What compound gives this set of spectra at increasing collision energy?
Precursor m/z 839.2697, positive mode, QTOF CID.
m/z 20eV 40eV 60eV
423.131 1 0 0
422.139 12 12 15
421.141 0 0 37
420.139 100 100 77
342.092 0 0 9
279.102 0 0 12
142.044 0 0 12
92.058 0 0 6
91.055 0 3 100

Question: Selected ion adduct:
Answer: [2M+H]+
Question: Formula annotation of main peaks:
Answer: 142.044 C5H8N3S+, 91.055 C7H7+
Question: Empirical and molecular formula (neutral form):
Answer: C23H21N3O3S
Question: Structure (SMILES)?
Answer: Cc1c(O)ccc2c(CSc3nnc(C4CC4)n3Cc3ccccc3)cc(=O)oc12
Question: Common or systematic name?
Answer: 4-{[(4-benzyl-5-cyclopropyl-4H-1,2,4-triazol-3-yl)sulfanyl]methyl}-7-hydroxy-8-methyl-2H-chromen-2-one
